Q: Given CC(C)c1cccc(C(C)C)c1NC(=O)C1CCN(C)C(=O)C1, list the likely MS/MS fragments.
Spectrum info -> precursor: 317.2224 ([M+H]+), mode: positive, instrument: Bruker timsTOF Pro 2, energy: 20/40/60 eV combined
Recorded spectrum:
- +++, 30-100%: 112.076 [C6H10NO+], 140.071 [C7H10NO2+], 317.223 [C19H29N2O2+]
- ++, 5-30%: 84.081 [C5H10N+], 94.065 [C6H8N+], 122.060 [C7H8NO+], 178.159 [C12H20N+], 275.176 [C16H23N2O2+], 286.180 [C18H24NO2+]
- +, 0-5%: 96.045 [C5H6NO+], 136.112 [C9H14N+], 144.081 [C10H10N+], 226.123 [C15H16NO+], 244.134 [C15H18NO2+], 299.212 [C19H27N2O+]
